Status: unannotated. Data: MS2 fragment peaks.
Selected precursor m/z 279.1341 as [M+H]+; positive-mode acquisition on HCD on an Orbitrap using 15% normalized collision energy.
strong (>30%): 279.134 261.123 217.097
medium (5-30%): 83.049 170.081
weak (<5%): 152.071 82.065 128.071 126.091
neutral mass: 278.1267
precursor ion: C14H19N2O4+
fragments: 261.123 C14H17N2O3+; 217.097 C12H13N2O2+; 170.081 C8H12NO3+; 152.071 C8H10NO2+; 83.049 C5H7O+
neutral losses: H2O (water) to 261.123
formula: C14H18N2O4
rdbe: 7
groups: carboxylic acid; amide; piperidine
smiles: O=C(O)CC1CCN(C(=O)c2cc(C3CC3)on2)CC1
